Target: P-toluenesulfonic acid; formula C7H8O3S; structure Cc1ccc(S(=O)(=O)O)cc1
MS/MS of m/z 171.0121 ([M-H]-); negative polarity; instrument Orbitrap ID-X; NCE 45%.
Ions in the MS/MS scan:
Mz = [79.957,107.050,171.012]
ab = [999,425,239]
